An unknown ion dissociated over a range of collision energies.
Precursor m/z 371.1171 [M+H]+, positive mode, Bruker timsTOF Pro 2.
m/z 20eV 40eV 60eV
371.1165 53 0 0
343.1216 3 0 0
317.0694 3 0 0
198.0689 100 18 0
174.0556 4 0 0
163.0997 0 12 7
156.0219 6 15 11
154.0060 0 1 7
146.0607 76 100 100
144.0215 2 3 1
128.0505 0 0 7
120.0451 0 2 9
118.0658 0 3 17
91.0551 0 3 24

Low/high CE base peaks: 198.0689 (C10H13ClNO+) / 146.0607 (C9H8NO+).
Exercise: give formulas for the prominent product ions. 198.0689 C10H13ClNO+, 156.0219 C7H7ClNO+, 146.0607 C9H8NO+, 118.0658 C8H8N+, 91.0551 C7H7+. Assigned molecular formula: C20H19ClN2O3. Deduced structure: CCC1CN(C(=O)Cc2ccc3c(c2)NC(=O)C3)c2cccc(Cl)c2O1.
